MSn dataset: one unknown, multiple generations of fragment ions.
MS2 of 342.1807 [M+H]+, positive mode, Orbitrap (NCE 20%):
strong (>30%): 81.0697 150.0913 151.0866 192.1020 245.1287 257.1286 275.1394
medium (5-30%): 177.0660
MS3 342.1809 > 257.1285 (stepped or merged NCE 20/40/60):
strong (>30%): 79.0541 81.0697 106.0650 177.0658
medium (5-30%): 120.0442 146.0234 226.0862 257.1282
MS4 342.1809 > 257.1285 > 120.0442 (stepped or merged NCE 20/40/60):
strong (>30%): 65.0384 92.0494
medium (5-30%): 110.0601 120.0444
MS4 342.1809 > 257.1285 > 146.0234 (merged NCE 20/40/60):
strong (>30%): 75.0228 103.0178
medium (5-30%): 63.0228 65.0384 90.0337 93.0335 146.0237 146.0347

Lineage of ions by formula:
C19H24N3O3+ -(C4H7NO)-> C15H17N2O2+ -(C8H11NO)-> C7H6NO+
C19H24N3O3+ -(C4H7NO)-> C15H17N2O2+ -(C7H13N)-> C8H4NO2+
Formula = C19H23N3O3
Smiles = c1ccc(NC(=O)CC2(n3cccc3)CCOCC2)cc1C(=O)NC
